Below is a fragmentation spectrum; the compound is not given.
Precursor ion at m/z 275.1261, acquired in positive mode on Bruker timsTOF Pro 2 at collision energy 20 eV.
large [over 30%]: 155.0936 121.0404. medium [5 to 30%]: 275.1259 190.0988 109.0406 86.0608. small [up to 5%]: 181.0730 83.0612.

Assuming [M+H]+, what neutral mass results? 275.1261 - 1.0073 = 274.1188 Da.
Even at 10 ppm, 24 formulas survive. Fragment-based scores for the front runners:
C9H15FN6O3 -0.5 ppm, 100%
C10H19N4O3P -2.4 ppm, 100%
C12H14N6O2 +3.6 ppm, 100%
Fragment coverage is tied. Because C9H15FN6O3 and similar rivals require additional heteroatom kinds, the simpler C12H14N6O2 is chosen (+3.6 ppm; RDBE 9).
With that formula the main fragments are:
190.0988 C10H12N3O+, loss of C2H3N3O
181.0730 C7H9N4O2+, loss of C5H6N2
155.0936 C6H11N4O+, loss of C6H4N2O
121.0404 C6H5N2O+, loss of C6H10N4O
109.0406 C5H5N2O+, loss of C7H10N4O
86.0608 C4H8NO+, loss of C8H7N5O
83.0612 C4H7N2+, loss of C8H8N4O2
Likely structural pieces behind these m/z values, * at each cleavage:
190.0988 *C1CN(C(=O)Nc2cccnc2)CC1*
181.0730 *C(=O)N1CC(O)C(n2ccnn2)C1
155.0936 *N1CC(O)C(n2ccnn2)C1
121.0404 *C(=O)Nc1cccnc1
The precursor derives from rac-(3R,4R)-3-hydroxy-N-(pyridin-3-yl)-4-(1H-1,2,3-triazol-1-yl)pyrrolidine-1-carboxamide (C12H14N6O2), SMILES C1C(O)C(n2ccnn2)CN1C(=O)Nc1cccnc1.
